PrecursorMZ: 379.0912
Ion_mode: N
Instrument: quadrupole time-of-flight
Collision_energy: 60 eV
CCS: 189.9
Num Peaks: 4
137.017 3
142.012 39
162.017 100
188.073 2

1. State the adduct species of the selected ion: [M-H]-
2. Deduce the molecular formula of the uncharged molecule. C18H15F3N2O4
3. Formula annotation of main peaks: 162.017 C6H3F3NO-
4. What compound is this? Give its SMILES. O=C(O)C1CCCN1C(=O)c1ccc(Oc2ccc(C(F)(F)F)cn2)cc1
